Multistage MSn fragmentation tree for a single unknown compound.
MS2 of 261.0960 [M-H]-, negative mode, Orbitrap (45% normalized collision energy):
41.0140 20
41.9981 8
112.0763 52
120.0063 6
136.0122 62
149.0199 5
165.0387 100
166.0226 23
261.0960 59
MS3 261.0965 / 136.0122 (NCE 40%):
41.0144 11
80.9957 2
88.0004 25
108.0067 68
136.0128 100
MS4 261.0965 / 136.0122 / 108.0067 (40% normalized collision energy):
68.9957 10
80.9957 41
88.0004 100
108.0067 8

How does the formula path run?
C10H12F3N4O-, minus C7H11NO gives C3HF3N3-, minus N2 gives C3HF3N-
Give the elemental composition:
C10H13F3N4O
Give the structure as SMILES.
O=C(NCc1nc(C(F)(F)F)n[nH]1)C1CCCC1
